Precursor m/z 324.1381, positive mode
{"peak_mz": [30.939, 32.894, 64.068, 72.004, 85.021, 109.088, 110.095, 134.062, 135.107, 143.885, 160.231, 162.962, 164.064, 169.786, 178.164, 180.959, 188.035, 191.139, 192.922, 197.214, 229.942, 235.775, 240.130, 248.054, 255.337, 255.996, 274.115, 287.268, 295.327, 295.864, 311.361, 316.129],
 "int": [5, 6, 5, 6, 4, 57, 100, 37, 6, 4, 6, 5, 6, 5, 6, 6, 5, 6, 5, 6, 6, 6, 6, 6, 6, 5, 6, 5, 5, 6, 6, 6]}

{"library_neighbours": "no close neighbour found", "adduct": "[M+H]+", "candidate_formulas": "C15H21N3O3S (+1.4 ppm), C12H22FN3O4S (-2.1 ppm), C12H20ClF2N5O (-5.0 ppm), C11H23ClN5O2P (+9.4 ppm), C10H19F2N7OS (-9.8 ppm); 42 CHNOPSFCl formulas within 10 ppm", "formula": "C15H21N3O3S", "precursor_ion": "C15H22N3O3S+", "fragments": "134.062 C5H12NOS+, 110.095 C7H12N+, 109.088 C7H11N+", "smiles": "CNC(=O)c1ccc(S(=O)(=O)NC2CC23CCNCC3)cc1", "instrument": "Bruker timsTOF Pro 2", "collision_energy": "40 eV", "ccs": "201.1"}
